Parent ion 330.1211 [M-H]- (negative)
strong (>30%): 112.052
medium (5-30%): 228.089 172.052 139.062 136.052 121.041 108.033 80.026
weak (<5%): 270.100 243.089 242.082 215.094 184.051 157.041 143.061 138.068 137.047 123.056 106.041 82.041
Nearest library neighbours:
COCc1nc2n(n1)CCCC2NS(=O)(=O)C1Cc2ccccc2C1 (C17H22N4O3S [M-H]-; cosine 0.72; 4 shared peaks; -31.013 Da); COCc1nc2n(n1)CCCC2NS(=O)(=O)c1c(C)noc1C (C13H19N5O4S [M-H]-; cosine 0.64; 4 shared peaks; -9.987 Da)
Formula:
C15H17N5O4
Precursor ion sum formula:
C15H16N5O4-
Proposed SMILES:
COCc1nc2n(n1)CCCC2NC(=O)c1ccc(C(=O)O)cn1
MS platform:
Bruker timsTOF Pro 2
Which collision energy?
60 eV
CCS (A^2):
192.9
